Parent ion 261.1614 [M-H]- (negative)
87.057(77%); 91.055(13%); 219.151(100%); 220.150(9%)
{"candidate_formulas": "C15H22N2O2 (+2.1 ppm), C13H27O3P (-4.2 ppm), C14H27ClO2 (-4.9 ppm), C10H23ClN6 (+5.4 ppm); 7 CHNOPSFCl formulas within 10 ppm", "formula": "C15H22N2O2", "fragments": "219.151 C13H19N2O-, 91.055 C7H7-, 87.057 C3H7N2O-", "neutral_losses": "C2H2O (ketene) to 219.151", "smiles": "N(C(C)=O)C(C)C(=O)NC(C)CCc1ccccc1", "instrument": "Bruker timsTOF Pro 2", "collision_energy": "40 eV", "ccs": "168.7"}
